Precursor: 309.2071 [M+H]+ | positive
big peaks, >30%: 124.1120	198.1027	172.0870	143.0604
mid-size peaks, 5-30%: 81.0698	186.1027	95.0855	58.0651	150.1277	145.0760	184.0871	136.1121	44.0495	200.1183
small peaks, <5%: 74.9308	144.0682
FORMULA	C19H24N4
GROUPS	tertiary amine; benzene ring; pyrrolidine
SMILES	Cc1nnc(N2CC(N3CC4CCCC4C3)C2)c2ccccc12
INSTRUMENT	Orbitrap ID-X
COLLISION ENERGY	NCE 60
